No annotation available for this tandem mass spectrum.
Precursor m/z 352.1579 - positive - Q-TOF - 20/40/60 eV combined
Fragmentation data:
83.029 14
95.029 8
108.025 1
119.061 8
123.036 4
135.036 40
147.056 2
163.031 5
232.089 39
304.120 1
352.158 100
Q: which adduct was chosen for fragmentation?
[M+H]+
Molecule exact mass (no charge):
351.1495
Composition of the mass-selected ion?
C19H19FN5O+
Fragment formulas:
232.089 C12H11FN3O+, 119.061 C7H7N2+, 95.029 C6H4F+
Determine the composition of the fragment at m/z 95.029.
C6H4F+
Which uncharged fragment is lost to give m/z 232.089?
C7H8N2
What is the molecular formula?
C19H18FN5O
Unsaturation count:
13
Present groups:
amide, benzene ring, pyridine, aryl fluoride
Which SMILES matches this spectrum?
CCCc1nc(C(=O)N2CCc3cnccc32)nn1-c1ccccc1F
